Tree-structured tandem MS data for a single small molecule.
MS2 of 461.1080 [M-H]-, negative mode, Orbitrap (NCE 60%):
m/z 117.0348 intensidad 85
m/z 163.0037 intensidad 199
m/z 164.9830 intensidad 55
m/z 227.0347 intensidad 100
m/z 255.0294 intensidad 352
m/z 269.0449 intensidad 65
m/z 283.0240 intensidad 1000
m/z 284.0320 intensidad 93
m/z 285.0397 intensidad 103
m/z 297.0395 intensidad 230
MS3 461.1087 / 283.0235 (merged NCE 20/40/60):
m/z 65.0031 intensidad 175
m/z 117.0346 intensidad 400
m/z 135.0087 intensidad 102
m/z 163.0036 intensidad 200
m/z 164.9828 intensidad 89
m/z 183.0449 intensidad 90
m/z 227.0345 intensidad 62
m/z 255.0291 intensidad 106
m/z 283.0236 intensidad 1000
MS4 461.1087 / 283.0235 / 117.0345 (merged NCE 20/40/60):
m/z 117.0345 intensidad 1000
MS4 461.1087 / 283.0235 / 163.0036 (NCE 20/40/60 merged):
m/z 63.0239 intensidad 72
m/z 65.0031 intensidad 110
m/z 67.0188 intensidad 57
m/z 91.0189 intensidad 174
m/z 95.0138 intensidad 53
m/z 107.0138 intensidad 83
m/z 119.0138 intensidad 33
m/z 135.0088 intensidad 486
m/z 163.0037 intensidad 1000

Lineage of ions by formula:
C22H21O11-, minus C7H14O5 gives C15H7O6-
What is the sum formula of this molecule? C22H22O11. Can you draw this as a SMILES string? OC1C(Oc2cc3oc(-c4ccc(O)cc4)cc(=O)c3c(O)c2OC)OC(CO)C(O)C1O. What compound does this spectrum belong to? Homoplantaginin.
